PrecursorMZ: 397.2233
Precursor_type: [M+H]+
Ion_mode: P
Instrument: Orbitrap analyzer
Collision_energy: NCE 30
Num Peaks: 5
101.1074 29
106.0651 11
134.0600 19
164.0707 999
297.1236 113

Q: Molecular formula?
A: C22H28N4O3
Q: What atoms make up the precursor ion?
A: C22H29N4O3+
Q: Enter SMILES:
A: Cc1ccc(NC(=O)NCC(c2ccc3c(c2)OCO3)N2CCN(C)CC2)cc1
